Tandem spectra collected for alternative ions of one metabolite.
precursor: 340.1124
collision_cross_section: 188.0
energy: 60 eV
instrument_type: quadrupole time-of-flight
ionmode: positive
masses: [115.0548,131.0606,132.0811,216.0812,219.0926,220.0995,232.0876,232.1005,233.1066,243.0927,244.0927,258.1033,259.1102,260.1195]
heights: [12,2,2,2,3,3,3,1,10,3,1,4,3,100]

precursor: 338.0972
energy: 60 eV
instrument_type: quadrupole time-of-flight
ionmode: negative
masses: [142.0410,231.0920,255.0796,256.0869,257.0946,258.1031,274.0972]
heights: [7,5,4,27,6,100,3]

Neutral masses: 339.1051 from 340.1124 as [M+H]+; 339.1045 from 338.0972 as [M-H]-.
MolecularFormula: C18H17N3O2S. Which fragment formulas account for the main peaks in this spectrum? from the [M-H]- precursor, 258.1031 C17H12N3-, 231.0920 C16H11N2-, 142.0410 C8H4N3-. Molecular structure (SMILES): CS(=O)(=O)c1ccc2ncnc(Nc3ccc4c(c3)CCC4)c2c1. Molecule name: N-(2,3-dihydro-1H-inden-5-yl)-6-methanesulfonylquinazolin-4-amine.
